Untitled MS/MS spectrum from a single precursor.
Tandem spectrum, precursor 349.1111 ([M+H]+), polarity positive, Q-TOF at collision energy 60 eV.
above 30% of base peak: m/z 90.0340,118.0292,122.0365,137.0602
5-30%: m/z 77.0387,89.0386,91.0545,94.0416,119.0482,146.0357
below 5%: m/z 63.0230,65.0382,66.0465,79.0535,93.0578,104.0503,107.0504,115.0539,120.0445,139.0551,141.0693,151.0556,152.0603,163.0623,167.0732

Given [M+H]+, one obtains M = 349.1111 - 1.0073 = 348.1038 Da.
Accurate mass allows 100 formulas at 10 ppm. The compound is C16H14F2N4O3 (+1.2 ppm, 11 rings plus double bonds).
My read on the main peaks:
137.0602 C8H9O2+, loss of C8H6F2N4O
119.0482 C8H7O+, loss of C8H8F2N4O2
91.0545 C7H7+, loss of C9H8F2N4O3; benzyl/tropylium
89.0386 C7H5+, loss of C9H10F2N4O3
77.0387 C6H5+, loss of C10H10F2N4O3; phenyl
Compound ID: N-{[4-(difluoromethoxy)-3-methoxyphenyl]methyl}-1H-1,2,3-benzotriazole-5-carboxamide; molecular formula C16H14F2N4O3; SMILES COc1cc(CNC(=O)c2ccc3[nH]nnc3c2)ccc1OC(F)F
